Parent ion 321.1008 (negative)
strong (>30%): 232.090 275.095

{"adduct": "[M+HCOO]-", "candidate_formulas": "C13H13FN4O2 (+1.2 ppm), C7H19Cl2FN6 (-2.3 ppm), C8H16N6O3S (+7.7 ppm), C14H22Cl2O (-7.9 ppm); 27 CHNOPSFCl formulas within 10 ppm", "formula": "C13H13FN4O2", "neutral_losses": "CH2O2 (formic acid from the adduct) to 275.095", "smiles": "Cn1cc(C(=O)NC(C(N)=O)c2ccc(F)cc2)cn1", "instrument": "Bruker timsTOF Pro 2", "collision_energy": "20/40 eV combined", "ccs": "172.8"}
